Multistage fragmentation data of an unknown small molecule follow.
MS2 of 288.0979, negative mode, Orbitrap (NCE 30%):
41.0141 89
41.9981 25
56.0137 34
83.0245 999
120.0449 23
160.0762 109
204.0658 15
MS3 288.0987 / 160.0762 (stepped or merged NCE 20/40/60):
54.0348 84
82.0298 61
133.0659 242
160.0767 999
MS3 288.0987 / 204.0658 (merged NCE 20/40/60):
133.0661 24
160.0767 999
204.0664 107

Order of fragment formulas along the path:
C14H14N3O4-, minus C4H4N2O3 gives C10H10NO-
C14H14N3O4-, minus C3H4N2O gives C11H10NO3-
Adduct: [M-H]-
Formula: C14H15N3O4
Smiles: CCC(NC(=O)c1cccc(C(=O)O)c1)c1noc(C)n1
